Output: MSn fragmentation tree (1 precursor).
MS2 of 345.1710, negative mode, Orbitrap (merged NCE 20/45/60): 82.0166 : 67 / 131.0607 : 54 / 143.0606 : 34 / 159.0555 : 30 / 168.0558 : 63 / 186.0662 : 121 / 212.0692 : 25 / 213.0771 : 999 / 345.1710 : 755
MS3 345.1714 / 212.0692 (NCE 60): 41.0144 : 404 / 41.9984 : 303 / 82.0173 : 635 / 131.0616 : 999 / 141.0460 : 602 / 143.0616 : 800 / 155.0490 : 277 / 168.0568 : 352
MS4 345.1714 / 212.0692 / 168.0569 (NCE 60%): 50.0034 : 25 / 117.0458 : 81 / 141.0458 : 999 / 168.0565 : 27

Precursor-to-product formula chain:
C21H21N4O-, minus C10H13 gives C11H8N4O-, minus CH2NO gives C10H6N3-
1. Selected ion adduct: [M-H]-
2. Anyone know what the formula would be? C21H22N4O
3. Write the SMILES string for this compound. CC(CCc1ccccc1)N1CC(O)=C(c2nc3ccccc3[nH]2)C1=N
